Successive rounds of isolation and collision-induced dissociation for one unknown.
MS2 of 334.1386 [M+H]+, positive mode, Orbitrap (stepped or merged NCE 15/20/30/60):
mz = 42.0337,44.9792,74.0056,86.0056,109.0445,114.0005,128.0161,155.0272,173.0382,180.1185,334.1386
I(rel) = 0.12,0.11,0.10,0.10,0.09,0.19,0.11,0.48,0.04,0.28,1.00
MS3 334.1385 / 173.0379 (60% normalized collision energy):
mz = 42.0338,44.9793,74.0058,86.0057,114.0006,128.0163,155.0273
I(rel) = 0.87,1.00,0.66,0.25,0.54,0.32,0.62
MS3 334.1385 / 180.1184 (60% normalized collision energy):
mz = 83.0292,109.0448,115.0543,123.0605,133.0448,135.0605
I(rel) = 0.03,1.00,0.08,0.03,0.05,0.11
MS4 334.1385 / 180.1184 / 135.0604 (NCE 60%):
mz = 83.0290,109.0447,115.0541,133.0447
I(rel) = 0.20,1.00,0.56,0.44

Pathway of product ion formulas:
C17H21FN3OS+, minus C6H6N2OS gives C11H15FN+, minus C2H7N gives C9H8F+
{"formula": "C17H20FN3OS", "smiles": "CNc1snc(C)c1C(=O)N1CCC(Cc2ccc(F)cc2)C1"}
